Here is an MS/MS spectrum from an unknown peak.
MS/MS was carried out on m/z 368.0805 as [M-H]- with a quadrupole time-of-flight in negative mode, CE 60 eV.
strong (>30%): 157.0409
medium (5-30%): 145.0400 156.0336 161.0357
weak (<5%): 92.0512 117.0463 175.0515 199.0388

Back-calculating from [M-H]-, 368.0805 + 1.0073 yields a neutral mass of 369.0878 Da.
123 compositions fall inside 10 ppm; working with C19H16ClN3O3 (-0.7 ppm; RDBE 13).
Which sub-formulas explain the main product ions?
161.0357 C8H5N2O2-, loss of C11H10ClNO
157.0409 C9H5N2O-, loss of C10H10ClNO2
145.0400 C8H5N2O-, loss of C11H10ClNO2
Cleaved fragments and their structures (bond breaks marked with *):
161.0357 *n1c(=O)[nH]c2ccccc2c1=O
Compound: N1(C(=O)Cn2c(=O)[nH]c3ccccc3c2=O)CCc2c(Cl)cccc2C1; Formula: C19H16ClN3O3
